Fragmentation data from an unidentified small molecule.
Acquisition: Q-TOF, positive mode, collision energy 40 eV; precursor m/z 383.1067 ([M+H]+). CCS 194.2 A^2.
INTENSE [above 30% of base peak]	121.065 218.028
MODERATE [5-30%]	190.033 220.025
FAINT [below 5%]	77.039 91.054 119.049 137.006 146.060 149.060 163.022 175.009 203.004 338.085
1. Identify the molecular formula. C20H18N2O4S
2. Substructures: ester, amide, methoxy, benzene ring, thiazole
3. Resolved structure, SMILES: COC(=O)C(NC(=O)c1csc(-c2ccccc2OC)n1)c1ccccc1
